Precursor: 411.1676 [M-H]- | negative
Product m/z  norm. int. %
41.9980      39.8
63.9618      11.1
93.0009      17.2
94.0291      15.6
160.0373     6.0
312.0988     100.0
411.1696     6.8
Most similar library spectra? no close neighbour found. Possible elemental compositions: C11H28ClF3N8OS (+0.3 ppm), C21H24N4O5 (+0.5 ppm), C20H28O9 (+3.7 ppm); 65 CHNOPSFCl formulas within 5 ppm. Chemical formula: C21H24N4O5. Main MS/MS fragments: 312.0988 C16H14N3O4-, 41.9980 CNO-. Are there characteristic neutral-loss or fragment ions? 41.9980 = cyanate. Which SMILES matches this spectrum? CCC(C)NC(=O)Cn1cccc(-c2nc(-c3ccc(OC)c(OC)c3)no2)c1=O. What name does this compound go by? N-(BUTAN-2-YL)-2-{3-[3-(3,4-DIMETHOXYPHENYL)-1,2,4-OXADIAZOL-5-YL]-2-OXO-1,2-DIHYDROPYRIDIN-1-YL}ACETAMIDE. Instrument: Orbitrap ID-X. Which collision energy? NCE 20/30/60 merged.
